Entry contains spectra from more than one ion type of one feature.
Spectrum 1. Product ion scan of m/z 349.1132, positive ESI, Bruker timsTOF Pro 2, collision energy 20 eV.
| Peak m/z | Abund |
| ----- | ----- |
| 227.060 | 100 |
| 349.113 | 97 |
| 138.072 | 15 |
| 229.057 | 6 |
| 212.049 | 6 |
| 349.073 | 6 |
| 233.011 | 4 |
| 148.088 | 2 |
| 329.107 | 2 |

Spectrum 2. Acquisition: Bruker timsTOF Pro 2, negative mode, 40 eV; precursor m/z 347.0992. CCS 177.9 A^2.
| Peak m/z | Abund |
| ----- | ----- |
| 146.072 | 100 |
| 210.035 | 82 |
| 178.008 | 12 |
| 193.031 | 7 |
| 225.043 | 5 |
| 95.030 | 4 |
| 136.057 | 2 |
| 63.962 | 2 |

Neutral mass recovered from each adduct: 348.1059 from 349.1132 as [M+H]+; 348.1065 from 347.0992 as [M-H]-.
1. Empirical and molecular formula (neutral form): C16H17FN4O2S
2. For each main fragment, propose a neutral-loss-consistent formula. from the [M-H]- precursor, 178.008 C7H4N3OS-, 146.072 C8H8N3-, 95.030 C6H4F-
3. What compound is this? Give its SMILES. S(=O)(=O)(NC(C)c1ccc(F)cc1)c1cnc2c(c1)c(C)nn2C
4. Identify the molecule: N-[1-(4-fluorophenyl)ethyl]-1,3-dimethyl-1H-pyrazolo[3,4-b]pyridine-5-sulfonamide
